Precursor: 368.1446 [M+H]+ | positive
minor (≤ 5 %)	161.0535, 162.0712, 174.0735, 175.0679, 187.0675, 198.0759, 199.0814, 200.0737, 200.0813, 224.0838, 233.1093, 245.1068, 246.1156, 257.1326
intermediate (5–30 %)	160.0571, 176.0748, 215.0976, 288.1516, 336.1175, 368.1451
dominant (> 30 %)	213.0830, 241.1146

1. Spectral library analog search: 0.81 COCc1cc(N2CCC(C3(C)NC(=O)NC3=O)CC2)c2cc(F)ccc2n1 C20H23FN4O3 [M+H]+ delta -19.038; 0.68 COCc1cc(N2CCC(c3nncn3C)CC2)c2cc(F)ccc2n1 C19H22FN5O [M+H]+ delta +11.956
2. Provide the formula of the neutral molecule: C17H22FN3O3S
3. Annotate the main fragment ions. 336.1175 C16H19FN3O2S+; 241.1146 C15H14FN2+; 215.0976 C13H12FN2+; 213.0830 C13H10FN2+; 160.0571 C10H7FN+
4. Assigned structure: O(C)Cc1cc(N2CCC(NS(C)(=O)=O)CC2)c2cc(F)ccc2n1
5. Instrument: Bruker timsTOF Pro 2
6. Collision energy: 40 eV
7. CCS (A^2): 186.4
